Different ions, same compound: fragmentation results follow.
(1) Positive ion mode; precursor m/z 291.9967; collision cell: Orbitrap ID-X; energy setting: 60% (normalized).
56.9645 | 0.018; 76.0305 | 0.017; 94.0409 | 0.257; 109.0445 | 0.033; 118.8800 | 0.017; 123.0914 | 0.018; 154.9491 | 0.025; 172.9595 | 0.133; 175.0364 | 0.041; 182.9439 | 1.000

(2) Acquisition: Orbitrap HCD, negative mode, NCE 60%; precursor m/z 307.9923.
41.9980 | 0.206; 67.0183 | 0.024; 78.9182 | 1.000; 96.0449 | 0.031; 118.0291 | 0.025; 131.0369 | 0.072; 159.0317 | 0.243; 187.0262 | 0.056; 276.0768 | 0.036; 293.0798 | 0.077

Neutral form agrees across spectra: 309.0000 from 291.9967 as [M+H-H2O]+; 308.9996 from 307.9923 as [M-H]-.
1. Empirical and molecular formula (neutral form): C13H12BrNO3
2. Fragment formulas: from the [M-H]- precursor, 131.0369 C8H5NO-, 96.0449 C5H6NO-, 78.9182 Br-, 41.9980 CNO-
3. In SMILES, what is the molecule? O=C(NCC(O)c1ccoc1)c1ccccc1Br
